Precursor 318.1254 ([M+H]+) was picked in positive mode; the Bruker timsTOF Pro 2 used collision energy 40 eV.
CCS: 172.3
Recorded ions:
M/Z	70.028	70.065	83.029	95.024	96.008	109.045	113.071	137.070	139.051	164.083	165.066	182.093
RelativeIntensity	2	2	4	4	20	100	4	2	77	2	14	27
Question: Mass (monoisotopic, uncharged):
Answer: 317.1176
Question: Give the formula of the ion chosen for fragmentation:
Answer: C16H17FN3O3+
Question: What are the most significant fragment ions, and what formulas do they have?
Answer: 139.051 C6H7N2O2+, 113.071 C5H9N2O+, 109.045 C7H6F+, 96.008 C4H2NO2+, 95.024 C4H3N2O+
Question: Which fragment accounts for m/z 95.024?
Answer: C4H3N2O+
Question: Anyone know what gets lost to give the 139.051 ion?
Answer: C10H10FNO
Question: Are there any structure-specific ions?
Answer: 109.045 = fluorobenzyl
Question: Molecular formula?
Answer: C16H16FN3O3
Question: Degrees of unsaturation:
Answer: 10
Question: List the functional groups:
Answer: amide; benzene ring; piperazine; aryl fluoride
Question: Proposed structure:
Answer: O=C(Cc1ccccc1F)N1CCN(C(=O)c2ccon2)CC1
